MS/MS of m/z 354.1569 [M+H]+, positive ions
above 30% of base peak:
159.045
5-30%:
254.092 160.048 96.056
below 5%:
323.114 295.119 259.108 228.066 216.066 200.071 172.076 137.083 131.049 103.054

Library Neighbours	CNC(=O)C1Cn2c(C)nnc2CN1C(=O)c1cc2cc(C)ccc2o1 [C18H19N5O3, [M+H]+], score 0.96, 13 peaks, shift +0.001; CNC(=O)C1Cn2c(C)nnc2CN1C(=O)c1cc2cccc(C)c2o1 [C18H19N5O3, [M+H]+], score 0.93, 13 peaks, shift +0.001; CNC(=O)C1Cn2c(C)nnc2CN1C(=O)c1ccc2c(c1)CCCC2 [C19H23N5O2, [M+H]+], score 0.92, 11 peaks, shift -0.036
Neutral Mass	353.1488
Formula	C18H19N5O3
Fragments	254.092 C14H12N3O2+, 159.045 C10H7O2+, 96.056 C4H6N3+
Smiles	c1ccc2c(C(=O)N3Cc4nnc(C)n4CC3C(=O)NC)coc2c1C
Instrument	Bruker timsTOF Pro 2
Collision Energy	40 eV
Ccs	185.9
